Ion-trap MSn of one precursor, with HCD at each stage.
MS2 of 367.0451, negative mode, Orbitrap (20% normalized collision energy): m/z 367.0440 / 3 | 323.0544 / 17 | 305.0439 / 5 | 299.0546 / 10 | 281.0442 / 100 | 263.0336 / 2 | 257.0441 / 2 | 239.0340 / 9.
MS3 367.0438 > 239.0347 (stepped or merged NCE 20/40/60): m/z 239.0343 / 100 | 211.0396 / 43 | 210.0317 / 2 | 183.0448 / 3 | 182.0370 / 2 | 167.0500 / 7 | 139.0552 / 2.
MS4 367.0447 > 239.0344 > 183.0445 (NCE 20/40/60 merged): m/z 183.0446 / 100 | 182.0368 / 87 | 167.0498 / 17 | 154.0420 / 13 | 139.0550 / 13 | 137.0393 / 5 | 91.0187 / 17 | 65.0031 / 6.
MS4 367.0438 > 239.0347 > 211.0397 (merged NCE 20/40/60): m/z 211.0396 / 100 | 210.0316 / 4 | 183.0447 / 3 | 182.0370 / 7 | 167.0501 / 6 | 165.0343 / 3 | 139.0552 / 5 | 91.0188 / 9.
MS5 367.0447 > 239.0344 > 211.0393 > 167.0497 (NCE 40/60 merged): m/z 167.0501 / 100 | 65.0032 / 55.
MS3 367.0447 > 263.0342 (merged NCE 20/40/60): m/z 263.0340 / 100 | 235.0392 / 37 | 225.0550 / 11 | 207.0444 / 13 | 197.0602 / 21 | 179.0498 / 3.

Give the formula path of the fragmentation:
C19H11O8- -(C5H4O4)-> C14H7O4- -(C2O2)-> C12H7O2-
C19H11O8- -(C5H4O4)-> C14H7O4- -(CO)-> C13H7O3- -(CO2)-> C12H7O-
C19H11O8- -(C3H4O4)-> C16H7O4-
{"adduct": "[M-H]-", "formula": "C19H12O8", "name": "Diacerein", "smiles": "CC(=O)Oc1cccc2c1C(=O)c1c(OC(C)=O)cc(C(=O)O)cc1C2=O"}
